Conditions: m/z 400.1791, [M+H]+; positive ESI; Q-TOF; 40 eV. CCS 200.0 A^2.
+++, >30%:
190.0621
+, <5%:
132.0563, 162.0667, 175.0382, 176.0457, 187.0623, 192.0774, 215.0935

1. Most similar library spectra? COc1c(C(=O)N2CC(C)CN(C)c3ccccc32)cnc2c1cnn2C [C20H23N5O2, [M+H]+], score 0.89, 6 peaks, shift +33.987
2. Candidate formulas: C20H22FN5O3 (+2.9 ppm), C15H22F5N5O2 (+6.2 ppm), C17H28F3NO4S (+6.8 ppm); 86 CHNOPSFCl formulas within 10 ppm
3. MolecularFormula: C20H22FN5O3
4. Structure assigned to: 1-(4-fluoro-3-methoxyphenyl)-4-{4-methoxy-1-methyl-1H-pyrazolo[3,4-b]pyridine-5-carbonyl}piperazine
5. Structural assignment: COc1cc(N2CCN(C(=O)c3cnc4c(cnn4C)c3OC)CC2)ccc1F
